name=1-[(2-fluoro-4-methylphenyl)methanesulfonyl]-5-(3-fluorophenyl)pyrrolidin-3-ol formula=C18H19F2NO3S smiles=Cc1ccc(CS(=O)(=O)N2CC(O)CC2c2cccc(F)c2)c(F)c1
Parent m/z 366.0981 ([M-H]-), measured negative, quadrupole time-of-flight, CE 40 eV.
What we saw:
123.061 ... 100 <C8H8F->
63.963 ... 38 <O2S->
130.066 ... 31 <C9H8N->
176.071 ... 25
166.010 ... 18
121.064 ... 15
158.060 ... 9 <C10H8NO->
162.072 ... 8 <C10H9FN->
187.023 ... 8
148.078 ... 8
160.076 ... 7 <C10H10NO->
160.056 ... 7 <C10H7FN->
166.006 ... 6
121.060 ... 4
146.060 ... 3 <C9H8NO->
119.052 ... 3
